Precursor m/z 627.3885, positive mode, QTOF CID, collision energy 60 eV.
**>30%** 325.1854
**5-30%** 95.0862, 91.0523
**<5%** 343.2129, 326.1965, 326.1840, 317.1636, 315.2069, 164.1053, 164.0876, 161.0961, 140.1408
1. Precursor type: [2M+Na]+
2. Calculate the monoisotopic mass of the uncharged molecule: 302.1994
3. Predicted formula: C18H26N2O2
4. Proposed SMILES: CCC(NC(=O)N1CC2(CCC2)OCC1C)c1ccccc1
5. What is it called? 7-methyl-N-[(1R)-1-phenylpropyl]-5-oxa-8-azaspiro[3.5]nonane-8-carboxamide
